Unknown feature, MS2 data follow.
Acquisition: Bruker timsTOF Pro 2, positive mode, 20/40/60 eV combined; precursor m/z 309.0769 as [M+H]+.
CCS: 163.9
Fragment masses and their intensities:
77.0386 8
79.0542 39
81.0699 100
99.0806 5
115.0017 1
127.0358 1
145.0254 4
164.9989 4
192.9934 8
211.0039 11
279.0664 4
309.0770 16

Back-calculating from [M+H]+, 309.0769 - 1.0073 yields a neutral mass of 308.0696 Da.
Note: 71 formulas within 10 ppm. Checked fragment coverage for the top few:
C13H15F3O3S +0.7 ppm, 98%
C11H18ClN2O4P +1.1 ppm, 99%
C11H12N6O3S +1.5 ppm, 100%
C9H17N4O4PS -3.9 ppm, 100%
C16H14F2O2S +4.4 ppm, 98%
Fragment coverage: C13H15F3O3S equals C11H12N6O3S. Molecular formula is C13H15F3O3S (+0.7 ppm, RDBE 5).
Fragment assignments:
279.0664 C12H14F3O2S+, loss of formaldehyde (CH2O)
211.0039 C7H6F3O2S+, loss of C6H10O
192.9934 C7H4F3OS+, loss of C6H12O2
99.0806 C6H11O+, loss of C7H5F3O2S
81.0699 C6H9+, loss of C7H7F3O3S
79.0542 C6H7+, loss of C7H9F3O3S
77.0386 C6H5+, loss of C7H11F3O3S; phenyl
Rough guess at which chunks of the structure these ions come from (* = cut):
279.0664 *CCCC(*)CS(=O)(=O)c1cccc(C(F)(F)F)c1
211.0039 *S(=O)(=O)c1cccc(C(F)(F)F)c1
99.0806 *CC1CCCCO1
79.0542 *c1cccc(*)c1
Taken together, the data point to O=S(=O)(CC1CCCCO1)c1cccc(C(F)(F)F)c1 (C13H15F3O3S).
